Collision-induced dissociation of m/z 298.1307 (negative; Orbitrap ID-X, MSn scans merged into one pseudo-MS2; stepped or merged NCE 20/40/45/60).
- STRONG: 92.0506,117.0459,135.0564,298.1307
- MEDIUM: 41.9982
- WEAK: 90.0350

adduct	[M-H]-
formula	C15H17N5O2
fragments	135.0564 C7H7N2O-; 117.0459 C7H5N2-; 92.0506 C6H6N-
diagnostic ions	41.9982 = cyanate
groups	amide, benzene ring
smiles	Cn1nnc2c1CC(C(=O)Nc1ccc(C(N)=O)cc1)CC2
